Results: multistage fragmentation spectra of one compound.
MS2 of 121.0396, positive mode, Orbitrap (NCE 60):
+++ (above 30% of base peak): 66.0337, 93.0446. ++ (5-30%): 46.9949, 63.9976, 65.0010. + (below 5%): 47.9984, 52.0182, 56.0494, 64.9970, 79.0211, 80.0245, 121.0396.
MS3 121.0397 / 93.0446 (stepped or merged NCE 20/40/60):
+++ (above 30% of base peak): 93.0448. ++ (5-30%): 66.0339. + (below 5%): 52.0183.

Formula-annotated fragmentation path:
C6H5N2O+, minus CO gives C5H5N2+
{"adduct": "[M+H-H2O]+", "formula": "C6H6N2O2", "class": "Organoheterocyclic compounds > Azoles > Imidazoles", "smiles": "O=C(O)C=Cc1cnc[nH]1", "name": "urocanic acid"}
